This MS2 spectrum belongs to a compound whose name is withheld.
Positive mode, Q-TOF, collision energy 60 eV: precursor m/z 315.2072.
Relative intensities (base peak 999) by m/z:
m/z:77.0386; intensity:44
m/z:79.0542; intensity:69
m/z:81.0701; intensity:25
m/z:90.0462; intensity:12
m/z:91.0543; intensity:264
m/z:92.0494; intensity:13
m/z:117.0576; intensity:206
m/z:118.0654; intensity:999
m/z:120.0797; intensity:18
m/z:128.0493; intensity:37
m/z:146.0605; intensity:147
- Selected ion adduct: [M+H]+
- Monoisotopic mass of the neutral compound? 314.1994
- What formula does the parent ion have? C19H27N2O2+
- Fragment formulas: 146.0605 C9H8NO+; 118.0654 C8H8N+; 117.0576 C8H7N+; 91.0543 C7H7+; 79.0542 C6H7+
- If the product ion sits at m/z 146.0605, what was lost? C10H19NO
- Candidate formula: C19H26N2O2
- What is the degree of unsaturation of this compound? 8
- Any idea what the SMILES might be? CCOC1CC(NC(=O)C2CC2c2cccnc2)C12CCCC2
- Name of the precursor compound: N-{3-ethoxyspiro[3.4]octan-1-yl}-2-(pyridin-3-yl)cyclopropane-1-carboxamide
